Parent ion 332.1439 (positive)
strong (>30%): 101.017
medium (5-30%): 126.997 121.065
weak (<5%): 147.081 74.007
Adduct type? [M+H]+
Assigned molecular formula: C17H21N3O2S
Connectivity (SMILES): COc1ccc(C2CCCCCN2C(=O)Nc2nccs2)cc1
Instrument: Bruker timsTOF Pro 2
CE: 40 eV
Collision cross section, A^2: 176.3
